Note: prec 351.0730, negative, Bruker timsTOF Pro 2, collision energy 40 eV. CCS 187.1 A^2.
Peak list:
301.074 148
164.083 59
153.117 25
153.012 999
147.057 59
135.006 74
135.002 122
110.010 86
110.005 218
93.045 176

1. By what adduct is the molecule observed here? [M-H]-
2. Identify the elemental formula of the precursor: C15H13F2N4O2S-
3. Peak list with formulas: 301.074 C14H13N4O2S-; 164.083 C8H10N3O-; 153.012 C6H5N2OS-; 135.002 C6H3N2S-; 93.045 C5H5N2-
4. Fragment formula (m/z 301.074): C14H13N4O2S-
5. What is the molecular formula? C15H14F2N4O2S
6. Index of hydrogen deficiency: 10
7. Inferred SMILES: O=C(CCNC(=O)c1cccnc1SC(F)F)Nc1ccncc1
8. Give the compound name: 3-({2-[(difluoromethyl)sulfanyl]pyridin-3-yl}formamido)-N-(pyridin-4-yl)propanamide
